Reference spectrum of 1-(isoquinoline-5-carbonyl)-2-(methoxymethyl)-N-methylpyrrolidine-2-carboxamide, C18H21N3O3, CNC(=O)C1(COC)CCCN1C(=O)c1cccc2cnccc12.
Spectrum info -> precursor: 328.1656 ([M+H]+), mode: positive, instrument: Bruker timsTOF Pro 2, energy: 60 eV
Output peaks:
77.0386:3[C6H5+] 102.0465:6 103.0543:6 114.0917:3[C6H12NO+] 128.0500:13[C9H6N+] 129.0577:100[C9H7N+] 156.0454:4[C10H6NO+] 158.0605:12[C10H8NO+]
CCS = 179.7
